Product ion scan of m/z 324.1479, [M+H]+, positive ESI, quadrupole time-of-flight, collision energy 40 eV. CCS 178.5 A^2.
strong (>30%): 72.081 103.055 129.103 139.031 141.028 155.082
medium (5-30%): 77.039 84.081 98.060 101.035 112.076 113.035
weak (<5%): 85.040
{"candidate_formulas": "C13H25NO6S (+1.1 ppm), C16H22ClN3O2 (+1.8 ppm), C11H19F6N3O (-8.1 ppm); 35 CHNOPSFCl formulas within 10 ppm", "formula": "C16H22ClN3O2", "precursor_ion": "C16H23ClN3O2+", "fragments": "155.082 C7H11N2O2+; 139.031 C8H8Cl+; 129.103 C6H13N2O+; 103.055 C8H7+; 72.081 C4H10N+", "diagnostic_ions": "77.039 = phenyl", "smiles": "CC(c1cccc(Cl)c1)N(C)C(=O)NCC(=O)N1CCCC1", "name": "1-[1-(3-chlorophenyl)ethyl]-1-methyl-3-[2-oxo-2-(pyrrolidin-1-yl)ethyl]urea"}
